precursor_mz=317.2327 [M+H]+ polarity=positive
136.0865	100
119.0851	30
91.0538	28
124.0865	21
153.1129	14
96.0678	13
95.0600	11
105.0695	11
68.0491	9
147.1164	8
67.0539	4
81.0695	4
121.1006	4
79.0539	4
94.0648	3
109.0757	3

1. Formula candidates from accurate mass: C13H28F4N4 (+1.3 ppm), C17H32O5 (+1.4 ppm), C8H26F2N10O (-1.5 ppm), C18H28N4O (-2.8 ppm); 6 CHNOPSFCl formulas within 5 ppm
2. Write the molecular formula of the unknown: C18H28N4O
3. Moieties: alcohol; secondary amine
4. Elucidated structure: Cn1nc(C2CC2)nc1CNC1(CO)C2CC3CC(C2)CC1C3
5. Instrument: Orbitrap ID-X
6. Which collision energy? NCE 60
